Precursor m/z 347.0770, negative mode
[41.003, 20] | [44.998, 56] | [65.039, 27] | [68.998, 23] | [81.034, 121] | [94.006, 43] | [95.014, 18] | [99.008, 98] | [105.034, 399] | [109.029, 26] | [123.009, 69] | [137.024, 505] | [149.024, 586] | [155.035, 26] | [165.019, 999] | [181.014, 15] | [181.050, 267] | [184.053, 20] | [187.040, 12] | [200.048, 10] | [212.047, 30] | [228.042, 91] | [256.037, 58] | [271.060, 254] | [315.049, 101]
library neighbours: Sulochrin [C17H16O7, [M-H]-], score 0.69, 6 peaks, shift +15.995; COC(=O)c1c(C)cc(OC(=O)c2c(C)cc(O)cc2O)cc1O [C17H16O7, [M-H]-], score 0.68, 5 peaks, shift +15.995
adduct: [M-H]-
formula: C17H16O8
class: Diphenylethers
smiles: COC(=O)c1c(O)cc(C)cc1Oc1c(OC)cc(O)cc1C(=O)O
instrument: Orbitrap ID-X
collision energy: merged NCE 15/20/60
